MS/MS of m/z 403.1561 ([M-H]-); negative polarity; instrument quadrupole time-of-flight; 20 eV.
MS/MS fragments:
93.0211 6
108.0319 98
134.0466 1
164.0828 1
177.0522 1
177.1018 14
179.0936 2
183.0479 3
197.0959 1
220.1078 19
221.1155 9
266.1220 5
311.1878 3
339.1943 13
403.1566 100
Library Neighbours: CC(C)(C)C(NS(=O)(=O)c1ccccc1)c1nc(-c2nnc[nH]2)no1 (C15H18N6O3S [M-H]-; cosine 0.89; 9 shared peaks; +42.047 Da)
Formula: C18H24N6O3S
Precursor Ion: C18H23N6O3S-
Smiles: CC(C)CC(NS(=O)(=O)c1ccc(C(C)C)cc1)c1nc(-c2nnc[nH]2)no1
